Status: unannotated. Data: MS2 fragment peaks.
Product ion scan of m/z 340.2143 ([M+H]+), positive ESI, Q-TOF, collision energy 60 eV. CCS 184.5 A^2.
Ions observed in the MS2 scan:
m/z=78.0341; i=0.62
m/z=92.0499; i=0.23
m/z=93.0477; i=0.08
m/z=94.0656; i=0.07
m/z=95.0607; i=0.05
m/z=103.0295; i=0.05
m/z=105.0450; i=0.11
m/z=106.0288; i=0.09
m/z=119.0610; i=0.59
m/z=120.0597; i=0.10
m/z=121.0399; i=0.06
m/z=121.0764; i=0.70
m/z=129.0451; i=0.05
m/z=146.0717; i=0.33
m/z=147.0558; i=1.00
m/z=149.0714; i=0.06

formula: C19H25N5O
smiles: CC1CCN(C(=O)c2cccnc2NCCNc2ccccn2)CC1
